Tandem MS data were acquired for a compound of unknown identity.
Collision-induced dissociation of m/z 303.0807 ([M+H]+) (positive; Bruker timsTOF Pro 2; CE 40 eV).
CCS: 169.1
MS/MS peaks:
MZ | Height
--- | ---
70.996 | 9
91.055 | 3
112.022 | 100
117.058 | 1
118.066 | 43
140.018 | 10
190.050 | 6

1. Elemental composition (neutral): C15H14N2O3S
2. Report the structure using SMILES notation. n1c(CC(=O)N2CC(C(=O)O)c3ccccc32)csc1C
